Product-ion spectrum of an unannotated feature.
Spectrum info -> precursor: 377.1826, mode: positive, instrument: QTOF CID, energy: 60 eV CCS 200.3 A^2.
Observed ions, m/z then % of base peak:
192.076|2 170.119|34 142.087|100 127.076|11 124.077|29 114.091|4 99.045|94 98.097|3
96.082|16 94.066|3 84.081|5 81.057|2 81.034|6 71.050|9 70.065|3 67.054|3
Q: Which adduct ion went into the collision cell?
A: [M+H]+
Q: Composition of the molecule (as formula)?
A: C18H24N4O5
Q: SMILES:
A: O=C(N)c1cc(NC(=O)CN2CCCC(C(=O)OCC)C2)cc(C(N)=O)c1
Q: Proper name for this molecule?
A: ethyl 1-{[(3,5-dicarbamoylphenyl)carbamoyl]methyl}piperidine-3-carboxylate
